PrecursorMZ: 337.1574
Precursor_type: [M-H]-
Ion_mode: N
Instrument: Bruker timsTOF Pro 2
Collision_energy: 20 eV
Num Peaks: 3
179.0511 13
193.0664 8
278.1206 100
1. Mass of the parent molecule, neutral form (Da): 338.1642
2. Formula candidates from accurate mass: C17H23FN2O4 (+1.5 ppm), C18H19FN6 (-2.5 ppm), C12H27ClN6OS (-2.6 ppm), C15H28FO5P (-3.4 ppm); 43 CHNOPSFCl formulas within 10 ppm
3. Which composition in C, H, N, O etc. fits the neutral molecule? C17H23FN2O4
4. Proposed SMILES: c1(F)cc(CCC(=O)N2CCCC(O)(CC(N)=O)C2)ccc1OC
